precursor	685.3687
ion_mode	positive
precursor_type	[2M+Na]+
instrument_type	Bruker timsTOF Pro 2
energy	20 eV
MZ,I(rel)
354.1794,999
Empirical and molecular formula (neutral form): C18H25N3O3. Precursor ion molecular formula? C36H50N6NaO6+. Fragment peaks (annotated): 354.1794 C18H25N3NaO3+.
